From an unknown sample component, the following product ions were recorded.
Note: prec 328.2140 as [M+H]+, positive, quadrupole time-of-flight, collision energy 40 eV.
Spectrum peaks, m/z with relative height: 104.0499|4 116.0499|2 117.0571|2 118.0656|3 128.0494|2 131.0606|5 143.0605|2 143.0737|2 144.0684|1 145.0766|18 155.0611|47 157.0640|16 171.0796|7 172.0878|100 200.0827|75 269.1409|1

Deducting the [M+H]+ adduct from the precursor gives 328.2140 - 1.0073 = 327.2067 Da.
Formula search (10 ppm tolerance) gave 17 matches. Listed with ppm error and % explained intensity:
C10H27ClFN9 +1.6 ppm, 27%
C18H25N5O +2.5 ppm, 98%
C13H25F4N5 +6.5 ppm, 8%
Record: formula C18H25N5O; mass accuracy +2.5 ppm; RDBE 9; chosen by fragment support.
Candidate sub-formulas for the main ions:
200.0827 C11H10N3O+, loss of C7H16N2
172.0878 C10H10N3+, loss of C8H16N2O
157.0640 C11H9O+, loss of C7H17N5
155.0611 C10H7N2+, loss of C8H19N3O
145.0766 C9H9N2+, loss of C9H17N3O
131.0606 C8H7N2+, loss of C10H19N3O
104.0499 C7H6N+, loss of C11H20N4O
Assign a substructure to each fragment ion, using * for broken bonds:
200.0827 *C(=O)c1cccc(Nc2cnn(C)c2)c1
172.0878 *c1cccc(Nc2cnn(C)c2)c1
We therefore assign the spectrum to CCN(C)C1CCN(C(=O)c2cccc(Nc3cnn(C)c3)c2)C1, a compound of formula C18H25N5O.
